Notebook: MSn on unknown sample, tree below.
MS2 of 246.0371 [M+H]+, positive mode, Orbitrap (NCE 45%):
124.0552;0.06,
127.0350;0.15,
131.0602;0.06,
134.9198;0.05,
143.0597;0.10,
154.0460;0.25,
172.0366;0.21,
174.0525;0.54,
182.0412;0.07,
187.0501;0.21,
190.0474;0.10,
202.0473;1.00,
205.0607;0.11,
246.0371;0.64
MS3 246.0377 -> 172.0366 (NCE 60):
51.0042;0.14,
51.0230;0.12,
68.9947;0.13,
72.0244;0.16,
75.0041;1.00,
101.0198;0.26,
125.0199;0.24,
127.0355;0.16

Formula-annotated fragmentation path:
C10H7F3NO3+ -(C2H2O3)-> C8H5F3N+
Question: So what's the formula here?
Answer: C10H6F3NO3
Question: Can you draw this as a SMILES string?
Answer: Cc1cc(C(F)(F)F)c2cc(C(=O)O)oc2n1
Question: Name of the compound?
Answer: 6-methyl-4-(trifluoromethyl)furo[2,3-b]pyridine-2-carboxylic acid
